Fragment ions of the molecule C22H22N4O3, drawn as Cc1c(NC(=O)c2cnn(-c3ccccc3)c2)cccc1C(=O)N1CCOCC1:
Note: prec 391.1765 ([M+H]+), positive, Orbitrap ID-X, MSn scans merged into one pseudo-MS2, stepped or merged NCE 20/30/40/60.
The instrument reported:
strong (>30%): 304.1078 [C18H14N3O2+] 171.0550 [C10H7N2O+]
medium (5-30%): 391.1756 [C22H23N4O3+] 160.0391 [C9H6NO2+] 116.0493 [C8H6N+] 104.0493 [C7H6N+] 95.0490 89.0385 [C7H5+]
